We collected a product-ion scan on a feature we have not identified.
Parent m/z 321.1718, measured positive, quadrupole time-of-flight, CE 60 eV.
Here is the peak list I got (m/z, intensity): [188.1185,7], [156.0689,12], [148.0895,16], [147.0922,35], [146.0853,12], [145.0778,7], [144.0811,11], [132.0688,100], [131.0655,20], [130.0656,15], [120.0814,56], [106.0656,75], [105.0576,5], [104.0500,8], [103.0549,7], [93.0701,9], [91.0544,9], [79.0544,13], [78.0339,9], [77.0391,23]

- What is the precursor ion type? [M+H]+
- Molecular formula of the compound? C19H20N4O
- Structure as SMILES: Cc1ccc(-n2nc(C)cc2NC(=O)CCc2ccncc2)cc1
- What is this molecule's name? N-[3-methyl-1-(4-methylphenyl)-1H-pyrazol-5-yl]-3-(pyridin-4-yl)propanamide
